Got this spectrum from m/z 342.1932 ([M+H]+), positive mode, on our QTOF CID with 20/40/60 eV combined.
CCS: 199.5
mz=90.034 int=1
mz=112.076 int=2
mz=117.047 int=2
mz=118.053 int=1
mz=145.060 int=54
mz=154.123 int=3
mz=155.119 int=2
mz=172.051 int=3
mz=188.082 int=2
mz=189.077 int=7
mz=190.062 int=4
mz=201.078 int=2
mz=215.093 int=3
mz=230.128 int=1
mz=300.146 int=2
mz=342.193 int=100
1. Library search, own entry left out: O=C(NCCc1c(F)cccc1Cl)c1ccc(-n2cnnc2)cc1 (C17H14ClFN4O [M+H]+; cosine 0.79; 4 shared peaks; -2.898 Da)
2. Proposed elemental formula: C18H23N5O2
3. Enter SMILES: CCCN1CCN(C(=O)c2ccc(-n3cnnc3)cc2)C(C)(C)C1=O
